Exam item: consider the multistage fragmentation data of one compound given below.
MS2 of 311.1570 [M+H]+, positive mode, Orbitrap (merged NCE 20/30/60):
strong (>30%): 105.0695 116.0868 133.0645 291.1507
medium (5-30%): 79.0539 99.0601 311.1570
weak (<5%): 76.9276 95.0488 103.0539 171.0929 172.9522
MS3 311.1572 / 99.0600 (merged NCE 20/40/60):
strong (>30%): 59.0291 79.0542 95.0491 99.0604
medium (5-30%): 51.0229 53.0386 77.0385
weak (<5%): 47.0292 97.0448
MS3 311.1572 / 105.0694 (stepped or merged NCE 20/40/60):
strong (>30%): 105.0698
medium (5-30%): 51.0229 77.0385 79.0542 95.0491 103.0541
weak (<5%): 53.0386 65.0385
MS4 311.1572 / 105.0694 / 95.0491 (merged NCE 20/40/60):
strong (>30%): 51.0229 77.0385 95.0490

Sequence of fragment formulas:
C16H21F2N2O2+, minus C10H13FN2O2 gives C6H8F+
C16H21F2N2O2+, minus C8H12F2N2O2 gives C8H9+
formula	C16H20F2N2O2
smiles	O=C(NCc1ccc2c(c1)COC2)NC1CCC(F)(F)CC1
